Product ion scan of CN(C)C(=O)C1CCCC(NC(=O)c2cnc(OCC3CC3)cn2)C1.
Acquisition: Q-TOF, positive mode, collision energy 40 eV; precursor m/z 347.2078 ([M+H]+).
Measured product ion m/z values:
72.045 57 C3H6NO+
81.070 6 C6H9+
95.024 2 C4H3N2O+
109.066 3 C7H9O+
123.020 8 C5H3N2O2+
140.046 5 C5H6N3O2+
154.124 100 C9H16NO+
177.066 11 C9H9N2O2+
220.108 7 C11H14N3O2+
CCS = 190.9
